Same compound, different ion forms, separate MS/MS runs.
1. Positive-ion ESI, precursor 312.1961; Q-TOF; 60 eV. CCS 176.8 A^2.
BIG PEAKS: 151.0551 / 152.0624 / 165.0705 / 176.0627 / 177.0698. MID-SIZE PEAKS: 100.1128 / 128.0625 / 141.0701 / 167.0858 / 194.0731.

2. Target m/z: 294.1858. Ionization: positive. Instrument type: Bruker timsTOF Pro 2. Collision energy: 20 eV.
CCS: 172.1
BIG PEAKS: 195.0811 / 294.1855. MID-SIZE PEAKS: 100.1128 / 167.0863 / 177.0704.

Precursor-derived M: 311.1888 from 312.1961 as [M+H]+, 311.1891 from 294.1858 as [M+H-H2O]+.
Question: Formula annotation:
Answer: C20H25NO2
Question: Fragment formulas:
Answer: from the [M+H-H2O]+ precursor, 195.0811 C14H11O+, 177.0704 C14H9+, 167.0863 C13H11+, 100.1128 C6H14N+
Question: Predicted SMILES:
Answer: CCN(CC(C)(C)O)C(=O)C1CC1c1cccc2ccccc12
